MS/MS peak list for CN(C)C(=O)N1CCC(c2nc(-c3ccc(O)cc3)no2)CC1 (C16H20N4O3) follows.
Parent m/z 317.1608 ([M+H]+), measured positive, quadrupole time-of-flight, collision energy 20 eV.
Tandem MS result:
72.0447 ... 0.03 "C3H6NO+" / 155.1185 ... 0.03 "C8H15N2O+" / 161.0351 ... 0.75 "C8H5N2O2+" / 183.1133 ... 0.07 / 202.0619 ... 0.02 / 244.1087 ... 0.14 "C13H14N3O2+" / 272.1035 ... 1.00 "C14H14N3O3+" / 317.1623 ... 0.23 "C16H21N4O3+"
